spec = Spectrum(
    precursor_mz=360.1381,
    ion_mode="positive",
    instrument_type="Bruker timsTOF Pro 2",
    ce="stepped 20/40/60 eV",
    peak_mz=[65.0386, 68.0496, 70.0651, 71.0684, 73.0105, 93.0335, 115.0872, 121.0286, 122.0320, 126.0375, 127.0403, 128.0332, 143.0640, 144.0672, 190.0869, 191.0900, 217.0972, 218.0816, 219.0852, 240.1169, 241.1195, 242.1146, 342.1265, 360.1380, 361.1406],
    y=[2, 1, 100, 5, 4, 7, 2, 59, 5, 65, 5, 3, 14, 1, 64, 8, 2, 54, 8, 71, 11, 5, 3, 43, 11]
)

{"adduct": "[M+H]+", "precursor_ion": "C18H22N3O3S+", "fragments": "240.1169 C11H18N3OS+, 218.0816 C12H12NO3+, 190.0869 C11H12NO2+, 143.0640 C6H11N2S+, 126.0375 C6H8NS+, 121.0286 C7H5O2+, 93.0335 C6H5O+, 70.0651 C4H8N+", "formula": "C18H21N3O3S", "rdbe": "10", "smiles": "Cc1csc(C(C)NC(=O)C2CCCN2C(=O)c2ccccc2O)n1"}
